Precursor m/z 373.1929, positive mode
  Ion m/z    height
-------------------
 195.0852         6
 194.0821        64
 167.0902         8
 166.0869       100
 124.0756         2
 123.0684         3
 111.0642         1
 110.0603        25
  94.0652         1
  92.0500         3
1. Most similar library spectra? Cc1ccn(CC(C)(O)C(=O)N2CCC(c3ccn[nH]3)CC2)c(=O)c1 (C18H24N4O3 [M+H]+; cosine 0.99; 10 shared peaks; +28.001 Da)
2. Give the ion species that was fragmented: [M+H]+
3. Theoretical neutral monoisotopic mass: 372.1849
4. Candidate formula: C21H25FN2O3
5. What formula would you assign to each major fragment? 194.0821 C10H12NO3+, 110.0603 C6H8NO+
6. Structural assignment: Cc1ccn(CC(C)(O)C(=O)N2CCC(c3ccccc3F)CC2)c(=O)c1
7. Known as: 1-{3-[4-(2-fluorophenyl)piperidin-1-yl]-2-hydroxy-2-methyl-3-oxopropyl}-4-methyl-1,2-dihydropyridin-2-one
8. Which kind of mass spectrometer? Bruker timsTOF Pro 2
9. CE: 20/40/60 eV combined
10. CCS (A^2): 188.1
